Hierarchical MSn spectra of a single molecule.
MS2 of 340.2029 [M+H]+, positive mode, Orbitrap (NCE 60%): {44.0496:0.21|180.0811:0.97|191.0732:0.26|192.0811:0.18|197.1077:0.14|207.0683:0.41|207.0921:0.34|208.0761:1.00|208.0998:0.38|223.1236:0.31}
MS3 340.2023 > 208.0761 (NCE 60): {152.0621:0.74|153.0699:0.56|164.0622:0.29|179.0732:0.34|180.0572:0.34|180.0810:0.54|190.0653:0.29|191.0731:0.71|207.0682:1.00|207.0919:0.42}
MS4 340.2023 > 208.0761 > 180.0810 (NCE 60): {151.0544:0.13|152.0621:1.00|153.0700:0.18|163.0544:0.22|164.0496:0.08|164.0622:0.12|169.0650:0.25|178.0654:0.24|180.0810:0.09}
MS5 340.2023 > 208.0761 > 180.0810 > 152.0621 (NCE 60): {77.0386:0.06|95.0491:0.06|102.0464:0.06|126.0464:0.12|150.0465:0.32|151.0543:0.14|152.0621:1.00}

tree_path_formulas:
C20H26N3O2+ -(C6H16N2O)-> C14H10NO+ -(CO)-> C13H10N+ -(CH2N)-> C12H8+
formula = C20H25N3O2
smiles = CCC(CO)NC(=O)C1C=C2c3cccc4[nH]cc(c34)CC2N(C)C1
name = methylergonovine
